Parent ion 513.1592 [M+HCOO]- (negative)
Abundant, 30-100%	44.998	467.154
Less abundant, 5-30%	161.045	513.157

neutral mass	468.1632
formula	C22H28O11
precursor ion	C23H29O13-
np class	Polyketides / Chromanes / Chromones
name	Prim-O-glucosylcimifugin
smiles	COc1c2c(cc3oc(COC4OC(CO)C(O)C(O)C4O)cc(=O)c13)OC(C(C)(C)O)C2
reported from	Saposhnikovia divaricata
instrument	Orbitrap ID-X
collision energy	NCE 20/30/60 merged
